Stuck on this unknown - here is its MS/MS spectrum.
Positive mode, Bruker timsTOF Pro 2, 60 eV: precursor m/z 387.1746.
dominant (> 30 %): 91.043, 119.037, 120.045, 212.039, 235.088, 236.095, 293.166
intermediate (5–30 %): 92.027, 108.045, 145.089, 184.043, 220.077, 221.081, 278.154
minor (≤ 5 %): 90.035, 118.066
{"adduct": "[M+H]+", "neutral_mass": "386.1664", "precursor_ion": "C21H27N2O3S+", "fragments": "293.166 C19H21N2O+; 236.095 C15H12N2O+; 235.088 C15H11N2O+; 220.077 C15H10NO+; 212.039 C9H10NO3S+; 120.045 C7H6NO+; 119.037 C7H5NO+; 91.043 C6H5N+", "formula": "C21H26N2O3S", "rdbe": "10", "groups": "amide; aniline nitrogen; sulfonamide; benzene ring", "smiles": "CCS(=O)(=O)Nc1cccc(C(=O)N2CC(C(C)(C)C)c3ccccc32)c1"}
